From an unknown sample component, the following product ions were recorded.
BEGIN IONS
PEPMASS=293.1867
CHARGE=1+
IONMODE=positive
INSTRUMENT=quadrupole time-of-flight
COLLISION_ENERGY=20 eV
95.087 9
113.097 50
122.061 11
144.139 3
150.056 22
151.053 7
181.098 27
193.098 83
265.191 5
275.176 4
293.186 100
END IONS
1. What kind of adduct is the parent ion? [M+H]+
2. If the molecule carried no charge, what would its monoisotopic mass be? 292.1787
3. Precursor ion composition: C16H25N2O3+
4. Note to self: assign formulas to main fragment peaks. 193.098 C10H13N2O2+, 181.098 C9H13N2O2+, 113.097 C7H13O+
5. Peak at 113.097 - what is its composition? C7H13O+
6. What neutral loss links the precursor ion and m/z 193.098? C6H12O
7. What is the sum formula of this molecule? C16H24N2O3
8. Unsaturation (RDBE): 6
9. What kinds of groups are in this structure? amide
10. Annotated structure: CN(CCC1CCOCC1)C(=O)c1onc2c1CCCC2
11. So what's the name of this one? N-methyl-N-[2-(oxan-4-yl)ethyl]-4,5,6,7-tetrahydro-2,1-benzoxazole-3-carboxamide
